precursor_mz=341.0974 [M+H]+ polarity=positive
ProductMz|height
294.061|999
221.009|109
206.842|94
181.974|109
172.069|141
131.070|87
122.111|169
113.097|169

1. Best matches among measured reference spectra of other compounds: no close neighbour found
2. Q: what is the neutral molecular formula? C14H21BrN4O
3. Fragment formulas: 294.061 C13H17BrN3+
4. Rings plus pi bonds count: 6
5. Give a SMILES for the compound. CCn1ncc(Br)c1C(=O)NC1(C)CN2CCC1CC2
6. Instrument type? Bruker timsTOF Pro 2
7. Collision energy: 40 eV
8. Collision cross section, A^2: 195.3
